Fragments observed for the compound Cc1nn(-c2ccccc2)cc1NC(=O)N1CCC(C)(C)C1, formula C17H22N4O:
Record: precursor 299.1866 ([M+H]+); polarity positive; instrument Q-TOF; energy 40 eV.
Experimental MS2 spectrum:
MAJOR [>30%]: 157.0769 / 200.0828
MODERATE [5-30%]: 100.1133 / 130.0662 / 131.0623 / 145.0769 / 172.0876 / 182.0723
MINOR [<5%]: 83.0866 / 92.0502 / 93.0582 / 97.0406 / 104.0503 / 116.0502 / 117.0580 / 128.0505 / 155.0610 / 156.0682 / 173.0714 / 183.0559
CCS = 182.1
